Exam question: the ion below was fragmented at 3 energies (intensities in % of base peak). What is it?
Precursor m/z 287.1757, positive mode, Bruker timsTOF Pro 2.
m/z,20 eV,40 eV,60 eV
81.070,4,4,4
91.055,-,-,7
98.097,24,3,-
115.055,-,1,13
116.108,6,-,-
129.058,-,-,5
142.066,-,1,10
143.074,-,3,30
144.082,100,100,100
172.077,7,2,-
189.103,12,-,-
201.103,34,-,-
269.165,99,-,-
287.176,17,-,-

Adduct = [M+H]+
Fragments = 269.165 C17H21N2O+, 201.103 C12H13N2O+, 189.103 C11H13N2O+, 144.082 C10H10N+, 143.074 C10H9N+, 115.055 C9H7+, 98.097 C6H12N+
Formula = C17H22N2O2
Smiles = Cc1cccc2[nH]cc(CC(=O)NCC3CCCC3O)c12
